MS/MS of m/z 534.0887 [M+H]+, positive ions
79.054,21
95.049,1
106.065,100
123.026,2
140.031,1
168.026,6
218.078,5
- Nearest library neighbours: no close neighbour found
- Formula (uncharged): C23H15F8N3OS
- Write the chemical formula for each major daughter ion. 218.078 C13H10F2N+, 168.026 C8H4F2NO+, 106.065 C7H8N+, 79.054 C6H7+
- Which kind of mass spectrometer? Orbitrap ID-X
- Collision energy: 60% (normalized)
